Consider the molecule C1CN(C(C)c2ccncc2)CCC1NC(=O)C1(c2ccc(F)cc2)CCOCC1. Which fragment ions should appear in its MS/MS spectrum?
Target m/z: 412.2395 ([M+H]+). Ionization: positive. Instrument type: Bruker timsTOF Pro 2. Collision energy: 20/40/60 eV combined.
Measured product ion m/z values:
m/e        rel. int.
---------------------
106.066    219
109.045    179
121.045    83
123.061    76
149.076    157
179.087    216
333.198    73
412.241    1000
CCS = 200.5
